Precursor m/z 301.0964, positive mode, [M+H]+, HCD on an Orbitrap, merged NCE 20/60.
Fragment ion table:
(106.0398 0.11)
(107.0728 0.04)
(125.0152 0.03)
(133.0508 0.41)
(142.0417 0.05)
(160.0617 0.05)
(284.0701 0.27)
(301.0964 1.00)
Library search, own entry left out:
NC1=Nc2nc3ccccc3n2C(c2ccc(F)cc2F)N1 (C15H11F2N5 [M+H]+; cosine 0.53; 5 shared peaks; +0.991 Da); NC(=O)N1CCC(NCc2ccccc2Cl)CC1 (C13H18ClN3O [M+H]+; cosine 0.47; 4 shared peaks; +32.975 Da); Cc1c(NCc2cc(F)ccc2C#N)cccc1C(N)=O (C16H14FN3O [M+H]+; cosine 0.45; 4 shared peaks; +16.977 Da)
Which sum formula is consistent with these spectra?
C14H13ClN6
Q: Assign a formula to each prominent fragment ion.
284.0701 C14H11ClN5+, 160.0617 C7H6N5+, 142.0417 C7H9ClN+, 133.0508 C6H5N4+, 107.0728 C7H9N+
Groups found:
aniline nitrogen, benzene ring, pyrimidine, aryl chloride
Predicted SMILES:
CNc1nc(Nc2ccc(C)c(Cl)c2)c2nccnc2n1
